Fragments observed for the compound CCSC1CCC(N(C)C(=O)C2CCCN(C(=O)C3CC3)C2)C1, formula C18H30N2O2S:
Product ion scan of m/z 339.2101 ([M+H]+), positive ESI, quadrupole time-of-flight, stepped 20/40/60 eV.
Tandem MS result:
339.2107(100%);84.0805(85%);180.1024(83%);112.0759(64%);152.1073(35%);160.1158(19%);277.1912(9%);69.0334(9%);271.1834(7%);98.0967(4%);110.0603(4%);211.1447(3%);67.0539(3%);129.0733(3%);143.1182(3%)
Collision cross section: 186.7
